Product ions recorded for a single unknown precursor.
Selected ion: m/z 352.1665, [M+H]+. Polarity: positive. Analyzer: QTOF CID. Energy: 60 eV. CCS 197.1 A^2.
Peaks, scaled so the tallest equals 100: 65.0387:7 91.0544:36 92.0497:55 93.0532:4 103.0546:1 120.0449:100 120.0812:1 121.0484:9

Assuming [M+H]+, what neutral mass results? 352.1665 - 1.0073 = 351.1592 Da.
51 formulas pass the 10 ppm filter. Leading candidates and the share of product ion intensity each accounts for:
C17H22FN3O4 -0.6 ppm, 100%
C18H26NO4P -2.1 ppm, 100%
C20H21N3O3 +2.7 ppm, 100%
C10H19F2N9O3 +3.8 ppm, 100%
Rather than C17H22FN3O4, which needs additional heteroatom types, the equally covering C20H21N3O3 is selected (+2.7 ppm, RDBE 12).
Fragment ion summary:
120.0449 C7H6NO+, loss of C13H16N2O2
92.0497 C6H6N+, loss of C14H16N2O3
91.0544 C7H7+, loss of C13H15N3O3; benzyl/tropylium
Which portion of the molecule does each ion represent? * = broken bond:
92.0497 *Nc1ccc(*)cc1
91.0544 *Cc1ccccc1
Best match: O=C(Cc1ccccc1)NCC(=O)Nc1ccc(C(=O)NC2CC2)cc1 [C20H21N3O3]
Closely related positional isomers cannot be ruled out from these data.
